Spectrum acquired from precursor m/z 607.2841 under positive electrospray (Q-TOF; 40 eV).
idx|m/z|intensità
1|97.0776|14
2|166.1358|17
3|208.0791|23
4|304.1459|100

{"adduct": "[2M+H]+", "neutral_mass": "303.1383", "formula": "C16H18FN3O2", "rdbe": "9", "smiles": "Cc1c(C2CCCN2C(=O)c2cc(F)ccc2O)cnn1C"}
